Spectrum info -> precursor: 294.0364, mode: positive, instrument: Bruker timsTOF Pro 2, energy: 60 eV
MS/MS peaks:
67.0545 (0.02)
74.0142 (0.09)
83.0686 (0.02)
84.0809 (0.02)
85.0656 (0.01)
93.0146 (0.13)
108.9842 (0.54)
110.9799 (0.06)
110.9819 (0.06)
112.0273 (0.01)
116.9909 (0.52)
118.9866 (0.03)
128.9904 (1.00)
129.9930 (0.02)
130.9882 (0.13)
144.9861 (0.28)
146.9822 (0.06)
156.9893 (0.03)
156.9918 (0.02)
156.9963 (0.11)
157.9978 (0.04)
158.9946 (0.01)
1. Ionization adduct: [M+H]+
2. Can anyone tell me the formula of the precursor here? C11H14ClFNO3S+
3. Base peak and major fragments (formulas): 128.9904 C6H3ClF+; 108.9842 C6H2Cl+; 93.0146 C6H2F+; 74.0142 C6H2+
4. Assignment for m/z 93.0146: C6H2F+
5. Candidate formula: C11H13ClFNO3S
6. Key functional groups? sulfonamide, benzene ring, aryl fluoride, aryl chloride
7. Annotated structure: O=S(=O)(NCC1CCCO1)c1ccc(Cl)cc1F
